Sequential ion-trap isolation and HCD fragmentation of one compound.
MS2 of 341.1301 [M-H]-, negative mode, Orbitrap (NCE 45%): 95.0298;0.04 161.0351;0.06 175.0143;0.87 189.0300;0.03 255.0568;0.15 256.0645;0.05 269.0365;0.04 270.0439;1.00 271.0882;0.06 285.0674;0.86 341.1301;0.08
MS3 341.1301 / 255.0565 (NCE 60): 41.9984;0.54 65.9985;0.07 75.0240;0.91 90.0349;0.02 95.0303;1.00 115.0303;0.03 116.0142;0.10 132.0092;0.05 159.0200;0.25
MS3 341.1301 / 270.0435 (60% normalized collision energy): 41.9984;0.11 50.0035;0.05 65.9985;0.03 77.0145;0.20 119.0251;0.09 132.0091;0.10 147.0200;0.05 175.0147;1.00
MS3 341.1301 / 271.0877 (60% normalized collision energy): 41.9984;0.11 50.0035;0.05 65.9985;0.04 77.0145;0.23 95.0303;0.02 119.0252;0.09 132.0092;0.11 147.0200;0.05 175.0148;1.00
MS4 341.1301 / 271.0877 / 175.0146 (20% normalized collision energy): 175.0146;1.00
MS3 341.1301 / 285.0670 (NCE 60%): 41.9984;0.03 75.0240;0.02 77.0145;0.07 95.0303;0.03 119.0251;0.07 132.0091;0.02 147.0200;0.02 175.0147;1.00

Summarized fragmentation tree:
C19H18FN2O3-, minus CH7FO2 gives C18H11N2O-
Which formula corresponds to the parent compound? C19H19FN2O3. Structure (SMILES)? CN1C(=O)C(C)(C)COc2cc(NC(=O)c3cccc(F)c3)ccc21.
